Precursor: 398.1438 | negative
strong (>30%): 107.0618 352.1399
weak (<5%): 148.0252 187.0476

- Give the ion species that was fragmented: [M+HCOO]-
- Candidate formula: C16H18F3N5O
- Anyone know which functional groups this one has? urea, pyridine, imidazole, trifluoromethyl
- Write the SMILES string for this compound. Cc1ccncc1NC(=O)NCC1CCc2nc(C(F)(F)F)cn2C1
- Instrument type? Bruker timsTOF Pro 2
- Energy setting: stepped 20/40/60 eV
- CCS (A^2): 194.0
